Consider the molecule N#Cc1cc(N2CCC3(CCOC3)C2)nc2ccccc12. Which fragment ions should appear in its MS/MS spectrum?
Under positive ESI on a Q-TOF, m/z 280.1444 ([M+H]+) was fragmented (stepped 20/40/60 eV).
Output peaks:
**Dominant** 153.046 [C10H5N2+], 182.072 [C11H8N3+], 280.145 [C17H18N3O+]
**Intermediate** 126.035 [C9H4N+]
**Minor** 77.039 [C6H5+], 155.062 [C10H7N2+]
